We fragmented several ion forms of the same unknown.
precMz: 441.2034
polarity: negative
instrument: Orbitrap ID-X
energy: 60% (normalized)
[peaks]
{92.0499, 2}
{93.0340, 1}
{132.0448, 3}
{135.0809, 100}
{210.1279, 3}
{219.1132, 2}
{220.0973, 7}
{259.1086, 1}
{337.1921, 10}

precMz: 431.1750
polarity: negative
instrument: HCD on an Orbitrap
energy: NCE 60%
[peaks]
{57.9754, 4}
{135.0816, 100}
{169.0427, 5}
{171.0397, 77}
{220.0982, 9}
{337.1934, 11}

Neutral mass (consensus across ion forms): 396.2052 from 441.2034 as [M+HCOO]-, 396.2056 from 431.1750 as [M+Cl]-
Which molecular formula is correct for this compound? C23H28N2O4
Q: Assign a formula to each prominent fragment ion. from the [M+HCOO]- precursor, 337.1921 C21H25N2O2-; 210.1279 C15H16N-; 135.0809 C9H11O-
Inferred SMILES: CC(C)c1ccccc1OCC(=O)Nc1ccc(C(=O)NCC2CCCO2)cc1
What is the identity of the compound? 4-{[(2-isopropylphenoxy)acetyl]amino}-N-(tetrahydro-2-furanylmethyl)benzamide
